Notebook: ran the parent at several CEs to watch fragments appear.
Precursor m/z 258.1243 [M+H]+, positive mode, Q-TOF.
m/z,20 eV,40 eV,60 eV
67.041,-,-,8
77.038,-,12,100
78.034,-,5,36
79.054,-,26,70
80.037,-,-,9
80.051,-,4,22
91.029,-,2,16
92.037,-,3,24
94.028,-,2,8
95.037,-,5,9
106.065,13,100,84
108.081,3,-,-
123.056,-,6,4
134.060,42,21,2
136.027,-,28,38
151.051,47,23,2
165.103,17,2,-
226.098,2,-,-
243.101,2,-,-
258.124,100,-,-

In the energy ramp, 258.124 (C14H16N3O2+) starts as the base peak and 77.038 (C6H5+) ends as it.
1. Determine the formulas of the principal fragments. 151.051 C7H7N2O2+; 136.027 C6H4N2O2+; 134.060 C8H8NO+; 106.065 C7H8N+; 92.037 C5H4N2+; 91.029 C5H3N2+; 80.051 C5H6N+; 78.034 C5H4N+
2. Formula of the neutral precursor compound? C14H15N3O2
3. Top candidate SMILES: COc1ncccc1NC(=O)c1cccn1C1CC1
